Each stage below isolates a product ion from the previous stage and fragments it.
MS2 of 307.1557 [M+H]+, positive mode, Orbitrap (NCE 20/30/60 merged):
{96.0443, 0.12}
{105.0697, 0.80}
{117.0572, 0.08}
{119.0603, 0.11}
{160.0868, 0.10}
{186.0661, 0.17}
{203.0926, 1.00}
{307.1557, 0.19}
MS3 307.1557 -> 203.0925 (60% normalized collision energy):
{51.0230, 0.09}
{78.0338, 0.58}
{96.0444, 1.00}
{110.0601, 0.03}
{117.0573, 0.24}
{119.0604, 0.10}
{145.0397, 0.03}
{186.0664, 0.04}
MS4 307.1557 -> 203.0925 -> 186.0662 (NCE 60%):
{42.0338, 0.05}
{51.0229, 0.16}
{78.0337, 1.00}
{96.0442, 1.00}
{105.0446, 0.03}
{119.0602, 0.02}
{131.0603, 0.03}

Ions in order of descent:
C18H19N4O+ -(C8H8)-> C10H11N4O+ -(H3N)-> C10H8N3O+
MolecularFormula: C18H18N4O. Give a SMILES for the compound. Cc1c(C(=O)NC(C)c2ccccc2)cnn1-c1ccccn1.
